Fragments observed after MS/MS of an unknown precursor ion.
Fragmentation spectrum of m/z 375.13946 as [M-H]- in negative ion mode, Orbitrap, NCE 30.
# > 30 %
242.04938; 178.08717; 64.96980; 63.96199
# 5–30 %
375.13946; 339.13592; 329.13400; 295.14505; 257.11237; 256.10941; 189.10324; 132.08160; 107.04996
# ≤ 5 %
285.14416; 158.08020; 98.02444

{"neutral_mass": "376.1457", "precursor_ion": "C19H23N2O4S-", "fragments": "329.13400 C18H21N2O2S-; 295.14505 C18H19N2O2-; 242.04938 C10H12NO4S-; 178.08717 C10H12NO2-; 132.08160 C9H10N-; 107.04996 C7H7O-; 64.96980 HO2S-; 63.96199 O2S-", "formula": "C19H24N2O4S", "rdbe": "9", "groups": "amide; benzene ring", "smiles": "O=C(NCC(=O)N1CCCc2ccccc21)C1CC12CCS(=O)(=O)CC2"}
